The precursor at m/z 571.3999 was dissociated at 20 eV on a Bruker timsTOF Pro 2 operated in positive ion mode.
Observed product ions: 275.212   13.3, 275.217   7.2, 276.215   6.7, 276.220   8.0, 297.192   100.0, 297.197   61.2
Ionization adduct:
[2M+Na]+
What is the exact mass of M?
274.2045
Which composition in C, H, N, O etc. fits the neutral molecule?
C17H26N2O
